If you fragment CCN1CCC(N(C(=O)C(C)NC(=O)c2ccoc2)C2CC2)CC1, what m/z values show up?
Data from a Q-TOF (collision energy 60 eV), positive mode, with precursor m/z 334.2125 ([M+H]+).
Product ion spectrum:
82.0658 (26)
84.0816 (169)
95.0136 (999)
110.0970 (22)
112.1129 (388)
